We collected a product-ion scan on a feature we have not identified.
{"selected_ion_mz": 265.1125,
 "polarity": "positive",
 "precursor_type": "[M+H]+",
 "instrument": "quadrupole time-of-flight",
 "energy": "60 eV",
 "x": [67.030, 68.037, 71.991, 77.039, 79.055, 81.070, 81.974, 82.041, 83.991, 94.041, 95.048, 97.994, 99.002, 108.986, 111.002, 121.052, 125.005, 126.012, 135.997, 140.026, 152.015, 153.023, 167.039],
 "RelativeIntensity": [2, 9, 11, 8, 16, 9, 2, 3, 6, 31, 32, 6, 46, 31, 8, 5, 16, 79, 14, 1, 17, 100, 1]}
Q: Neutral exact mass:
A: 264.1045
Q: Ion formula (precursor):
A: C12H17N4OS+
Q: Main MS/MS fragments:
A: 153.023 C5H5N4S+; 135.997 C5H2N3S+; 95.048 C6H7O+; 81.070 C6H9+; 79.055 C6H7+
Q: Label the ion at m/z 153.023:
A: C5H5N4S+
Q: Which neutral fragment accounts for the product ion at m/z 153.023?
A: C7H12O
Q: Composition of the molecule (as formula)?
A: C12H16N4OS
Q: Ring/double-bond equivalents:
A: 7
Q: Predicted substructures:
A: methoxy; thioether; imidazole; pyrimidine
Q: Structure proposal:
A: COCC1(CSc2nc3ncncc3[nH]2)CCC1
Q: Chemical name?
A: 8-({[1-(methoxymethyl)cyclobutyl]methyl}sulfanyl)-7H-purine
